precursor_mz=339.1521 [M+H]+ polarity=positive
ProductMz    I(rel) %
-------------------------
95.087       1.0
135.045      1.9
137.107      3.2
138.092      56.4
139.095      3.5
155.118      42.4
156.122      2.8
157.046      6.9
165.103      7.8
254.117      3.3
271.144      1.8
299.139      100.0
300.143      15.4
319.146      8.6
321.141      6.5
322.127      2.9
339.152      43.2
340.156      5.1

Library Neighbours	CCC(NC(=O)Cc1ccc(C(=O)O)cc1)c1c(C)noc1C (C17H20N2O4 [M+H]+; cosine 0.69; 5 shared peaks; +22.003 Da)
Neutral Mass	338.1442
Formula	C17H20F2N2O3
Precursor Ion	C17H21F2N2O3+
Neutral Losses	FH (hydrogen fluoride) to 319.146
Smiles	O=C(Cc1ccccc1OC(F)F)NC1CCC(=O)NC12CCC2
Instrument	Bruker timsTOF Pro 2
Collision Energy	20 eV
Ccs	171.2
